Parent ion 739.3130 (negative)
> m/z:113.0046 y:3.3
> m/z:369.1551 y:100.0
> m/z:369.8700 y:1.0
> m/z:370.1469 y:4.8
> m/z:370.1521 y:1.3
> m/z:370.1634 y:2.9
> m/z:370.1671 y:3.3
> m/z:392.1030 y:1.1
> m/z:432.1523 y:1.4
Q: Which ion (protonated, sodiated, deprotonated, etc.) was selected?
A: [2M-H]-
Q: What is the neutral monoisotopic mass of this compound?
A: 370.1605
Q: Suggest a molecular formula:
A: C20H20F2N4O
Q: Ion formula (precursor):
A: C40H39F4N8O2-
Q: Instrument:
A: Bruker timsTOF Pro 2
Q: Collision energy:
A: 20 eV
Q: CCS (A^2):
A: 257.7
